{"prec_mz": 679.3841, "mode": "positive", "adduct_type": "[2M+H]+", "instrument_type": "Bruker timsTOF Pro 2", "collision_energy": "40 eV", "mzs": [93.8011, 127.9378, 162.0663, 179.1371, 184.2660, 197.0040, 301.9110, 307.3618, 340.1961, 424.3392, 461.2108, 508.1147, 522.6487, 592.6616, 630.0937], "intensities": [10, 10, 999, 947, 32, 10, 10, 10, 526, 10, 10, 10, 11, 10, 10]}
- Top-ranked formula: C16H23F2N5O
- Deduced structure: CCC1CN(C(=O)Nc2cnc(C3CC3)nc2)CCN1CC(F)F
